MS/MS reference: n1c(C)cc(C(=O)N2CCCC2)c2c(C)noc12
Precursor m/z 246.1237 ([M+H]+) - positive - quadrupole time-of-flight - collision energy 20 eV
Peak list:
MAJOR (above 30% of base peak): [177.0665 246.1243]
MODERATE (5-30%): [204.0776 192.0780]
MINOR (below 5%): [175.0510 217.0982 191.0821]
CCS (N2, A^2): 156.0
